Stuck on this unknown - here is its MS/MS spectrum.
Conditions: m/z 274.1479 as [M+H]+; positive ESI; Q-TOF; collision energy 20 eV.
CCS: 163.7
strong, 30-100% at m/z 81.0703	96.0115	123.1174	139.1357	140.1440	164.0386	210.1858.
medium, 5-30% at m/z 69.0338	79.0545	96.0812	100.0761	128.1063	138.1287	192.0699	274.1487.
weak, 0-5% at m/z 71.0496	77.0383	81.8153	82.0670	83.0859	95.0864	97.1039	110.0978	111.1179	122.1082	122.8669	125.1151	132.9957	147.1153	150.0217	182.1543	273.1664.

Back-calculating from [M+H]+, 274.1479 - 1.0073 yields a neutral mass of 273.1406 Da.
With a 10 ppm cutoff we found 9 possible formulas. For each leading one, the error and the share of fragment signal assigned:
C13H21ClFN3 -0.7 ppm, 82%
C11H17F2N5O +1.9 ppm, 84%
C13H23NO3S +2.8 ppm, 98%
C14H16FN5 +6.0 ppm, 75%
C11H20FN5S -6.3 ppm, 69%
m/z 132.9957 fits C13H23NO3S (as C4H5O3S+) and rules out C11H17F2N5O.
Formula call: C13H23NO3S | +2.8 ppm | RDBE 3
Peak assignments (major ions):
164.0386 C5H10NO3S+, loss of C8H14
140.1440 C9H18N+, loss of C4H6O3S
139.1357 C9H17N+, loss of C4H7O3S
138.1287 C9H16N+, loss of C4H8O3S
123.1174 C9H15+, loss of C4H9NO3S
96.0115 CH6NO2S+, loss of C12H18O
81.0703 C6H9+, loss of C7H15NO3S
The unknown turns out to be N-(2-cyclohexylcyclopropyl)oxolane-3-sulfonamide; its formula is C13H23NO3S and its SMILES is O=S(=O)(NC1CC1C1CCCCC1)C1CCOC1.
